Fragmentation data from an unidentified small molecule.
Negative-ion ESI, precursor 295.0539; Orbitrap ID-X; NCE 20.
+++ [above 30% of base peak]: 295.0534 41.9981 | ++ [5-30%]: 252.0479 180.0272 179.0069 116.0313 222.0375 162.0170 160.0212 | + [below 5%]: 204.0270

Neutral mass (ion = [M-H]-): 295.0539 + 1.0073 = 296.0612 Da.
32 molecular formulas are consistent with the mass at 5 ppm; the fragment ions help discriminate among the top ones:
C6H16ClF2N4O3P -1.6 ppm, 74%
C8H13F5N2O2S -2.1 ppm, 79%
C9H15ClFN4O2P +2.2 ppm, 67%
C16H12N2O2S -2.6 ppm, 54%
C10H11F3N2O5 -2.8 ppm, 95%
With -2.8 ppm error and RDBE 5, C10H11F3N2O5 fits the fragments better than the alternatives.
Candidate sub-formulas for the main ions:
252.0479 C9H9F3NO4-, loss of CHNO
222.0375 C8H7F3NO3-, loss of C2H3NO2
204.0270 C8H5F3NO2-, loss of C2H5NO3
179.0069 C5H2F3N2O2-, loss of C5H8O3
41.9981 CNO-, loss of C9H10F3NO4; cyanate
Fragment-to-structure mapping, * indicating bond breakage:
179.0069 *n1cc(C(F)(F)F)c(=O)[nH]c1=O
Taken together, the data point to Trifluridine (C10H11F3N2O5; O1C(CO)C(O)CC1n1cc(C(F)(F)F)c(=O)[nH]c1=O).
Into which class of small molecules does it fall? Pyrimidine 2-deoxyribonucleosides
